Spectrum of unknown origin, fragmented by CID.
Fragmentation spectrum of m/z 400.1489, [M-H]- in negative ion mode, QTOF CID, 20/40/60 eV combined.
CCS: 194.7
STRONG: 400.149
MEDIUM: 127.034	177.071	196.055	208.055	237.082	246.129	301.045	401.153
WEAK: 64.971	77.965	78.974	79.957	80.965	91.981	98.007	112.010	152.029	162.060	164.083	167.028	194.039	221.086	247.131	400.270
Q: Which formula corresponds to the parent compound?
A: C16H27N5O3S2
Q: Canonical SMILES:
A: CNc1snc(C)c1C(=O)N1CCN(S(=O)(=O)N2CCCCCC2)CC1
